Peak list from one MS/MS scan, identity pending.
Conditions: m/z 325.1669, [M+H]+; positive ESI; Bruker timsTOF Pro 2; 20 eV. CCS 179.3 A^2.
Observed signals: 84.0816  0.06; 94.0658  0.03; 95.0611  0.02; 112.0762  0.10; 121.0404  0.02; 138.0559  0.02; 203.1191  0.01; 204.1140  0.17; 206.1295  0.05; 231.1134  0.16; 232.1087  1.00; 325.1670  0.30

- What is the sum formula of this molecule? C18H20N4O2
- SMILES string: O=C(Nc1cccnc1)C1CCCN(C(=O)Nc2ccccc2)C1
- Title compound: N1-phenyl-N3-(pyridin-3-yl)piperidine-1,3-dicarboxamide
